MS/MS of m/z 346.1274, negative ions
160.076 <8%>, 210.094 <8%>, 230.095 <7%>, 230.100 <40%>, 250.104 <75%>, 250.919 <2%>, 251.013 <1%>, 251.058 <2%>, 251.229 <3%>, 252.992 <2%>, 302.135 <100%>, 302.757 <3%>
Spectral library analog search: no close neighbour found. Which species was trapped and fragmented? [M-H]-. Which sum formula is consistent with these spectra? C16H20F3NO4. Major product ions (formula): 302.135 C15H19F3NO2-; 250.104 C14H14F2NO-; 160.076 C10H10NO-. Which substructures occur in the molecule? carboxylic acid; methoxy; tertiary amine; benzene ring; piperidine; trifluoromethyl. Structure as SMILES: COc1cccc(C(C(=O)O)N2CCC(OC)(C(F)(F)F)CC2)c1. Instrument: Bruker timsTOF Pro 2. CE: 20 eV. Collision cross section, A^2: 202.6.
